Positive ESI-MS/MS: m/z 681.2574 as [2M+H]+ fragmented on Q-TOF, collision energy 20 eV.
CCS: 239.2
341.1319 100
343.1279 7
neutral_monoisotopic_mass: 340.1245
What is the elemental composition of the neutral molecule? C19H20N2O2S
Formula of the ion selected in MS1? C38H41N4O4S2+
